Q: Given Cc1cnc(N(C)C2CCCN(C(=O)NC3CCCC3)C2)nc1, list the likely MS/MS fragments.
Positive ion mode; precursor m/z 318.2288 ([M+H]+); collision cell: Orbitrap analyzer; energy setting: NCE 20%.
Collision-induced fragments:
mz = 207.161 y = 100,
mz = 318.229 y = 47,
mz = 84.081 y = 28,
mz = 195.149 y = 12,
mz = 233.140 y = 6
